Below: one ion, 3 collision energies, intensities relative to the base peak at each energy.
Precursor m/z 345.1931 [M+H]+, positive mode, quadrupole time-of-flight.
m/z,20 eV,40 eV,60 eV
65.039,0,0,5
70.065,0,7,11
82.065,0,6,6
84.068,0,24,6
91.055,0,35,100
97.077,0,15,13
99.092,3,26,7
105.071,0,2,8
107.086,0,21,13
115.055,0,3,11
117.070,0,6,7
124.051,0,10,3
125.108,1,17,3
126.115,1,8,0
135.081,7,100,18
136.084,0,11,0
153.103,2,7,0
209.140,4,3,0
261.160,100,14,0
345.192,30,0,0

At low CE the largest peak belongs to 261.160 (C15H21N2O2+); by high CE, 91.055 (C7H7+) is largest.
- Major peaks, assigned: 261.160 C15H21N2O2+, 135.081 C9H11O+, 125.108 C7H13N2+, 124.051 C5H6N3O+, 115.055 C9H7+, 107.086 C8H11+, 99.092 C5H11N2+, 97.077 C5H9N2+
- Determine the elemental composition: C18H24N4O3
- Structure, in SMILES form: Cc1cccc(OC(C)C(=O)N2CCN(Cc3noc(C)n3)CC2)c1
